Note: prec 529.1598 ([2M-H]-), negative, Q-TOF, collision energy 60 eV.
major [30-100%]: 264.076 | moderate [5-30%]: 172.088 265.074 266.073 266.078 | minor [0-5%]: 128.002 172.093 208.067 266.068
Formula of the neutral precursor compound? C10H12ClN7. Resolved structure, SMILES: Clc1cnc(N2CCCC(c3nnn[nH]3)C2)nc1. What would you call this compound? 5-chloro-2-[3-(1H-1,2,3,4-tetrazol-5-yl)piperidin-1-yl]pyrimidine.
